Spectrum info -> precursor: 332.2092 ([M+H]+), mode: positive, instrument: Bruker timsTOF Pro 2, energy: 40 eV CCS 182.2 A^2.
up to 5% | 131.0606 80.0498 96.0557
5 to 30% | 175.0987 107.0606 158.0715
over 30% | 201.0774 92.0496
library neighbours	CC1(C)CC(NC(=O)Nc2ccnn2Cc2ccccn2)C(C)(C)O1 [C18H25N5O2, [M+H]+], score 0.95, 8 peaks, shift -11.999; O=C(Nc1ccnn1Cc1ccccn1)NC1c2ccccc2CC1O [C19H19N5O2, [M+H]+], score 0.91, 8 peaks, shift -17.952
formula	C17H25N5O2
fragments	201.0774 C10H9N4O+; 175.0987 C9H11N4+; 92.0496 C6H6N+
rdbe	8
smiles	CCC(C)C(C)(O)CNC(=O)Nc1ccnn1Cc1ccccn1
